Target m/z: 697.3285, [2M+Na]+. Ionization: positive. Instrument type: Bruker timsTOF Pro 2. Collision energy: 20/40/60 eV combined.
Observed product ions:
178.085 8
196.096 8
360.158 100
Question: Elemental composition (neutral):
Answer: C18H24FNO4
Question: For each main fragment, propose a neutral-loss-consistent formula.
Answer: 360.158 C18H24FNNaO4+; 196.096 C8H15NNaO3+; 178.085 C10H12NO2+
Question: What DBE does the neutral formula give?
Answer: 7
Question: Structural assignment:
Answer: CC(Cc1ccccc1F)C(=O)N(CCC(=O)O)CC1CCCO1
